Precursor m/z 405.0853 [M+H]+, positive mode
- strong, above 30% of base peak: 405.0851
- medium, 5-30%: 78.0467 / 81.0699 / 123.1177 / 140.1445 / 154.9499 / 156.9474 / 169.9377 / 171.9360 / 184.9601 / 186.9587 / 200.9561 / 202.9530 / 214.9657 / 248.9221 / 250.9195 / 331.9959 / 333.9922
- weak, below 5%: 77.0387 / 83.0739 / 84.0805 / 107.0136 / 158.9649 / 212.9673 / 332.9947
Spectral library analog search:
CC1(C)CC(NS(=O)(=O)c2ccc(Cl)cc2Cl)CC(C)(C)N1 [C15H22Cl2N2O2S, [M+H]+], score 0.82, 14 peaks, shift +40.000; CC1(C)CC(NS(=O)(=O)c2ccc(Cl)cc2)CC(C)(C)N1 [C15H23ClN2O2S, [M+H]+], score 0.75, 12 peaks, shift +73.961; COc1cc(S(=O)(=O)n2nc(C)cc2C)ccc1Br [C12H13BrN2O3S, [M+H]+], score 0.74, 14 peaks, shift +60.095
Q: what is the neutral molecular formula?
C16H25BrN2O3S
Identify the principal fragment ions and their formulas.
331.9959 C12H15BrNO3S+; 248.9221 C7H6BrO3S+; 140.1445 C9H18N+
Diagnostic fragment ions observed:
84.0805 = tetrahydropyridinium (piperidine type), 77.0387 = phenyl
Structure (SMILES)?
COc1cc(S(=O)(=O)NC2CC(C)(C)NC(C)(C)C2)ccc1Br
Structure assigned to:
4-bromo-3-methoxy-N-(2,2,6,6-tetramethylpiperidin-4-yl)benzene-1-sulfonamide
MS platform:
Bruker timsTOF Pro 2
Collision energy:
stepped 20/40/60 eV
Collision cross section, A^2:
187.6
